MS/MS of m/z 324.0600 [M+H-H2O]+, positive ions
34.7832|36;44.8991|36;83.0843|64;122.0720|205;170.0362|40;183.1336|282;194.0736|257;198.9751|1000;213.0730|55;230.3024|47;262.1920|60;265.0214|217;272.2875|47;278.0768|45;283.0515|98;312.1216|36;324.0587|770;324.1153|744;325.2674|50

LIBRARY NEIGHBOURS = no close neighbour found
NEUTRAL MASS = 341.0627
FORMULA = C15H20BrNO3
FRAGMENTS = 198.9751 C8H8BrO+, 122.0720 C8H10O+, 83.0843 C6H11+
GROUPS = amide, alcohol, methoxy, benzene ring, aryl bromide
NAME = N-[(3-bromo-5-methoxyphenyl)methyl]-2-(1-hydroxycyclopentyl)acetamide
SMILES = C1CCC(O)(CC(=O)NCc2cc(Br)cc(OC)c2)C1
INSTRUMENT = Bruker timsTOF Pro 2
COLLISION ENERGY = 20 eV
CCS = 178.9
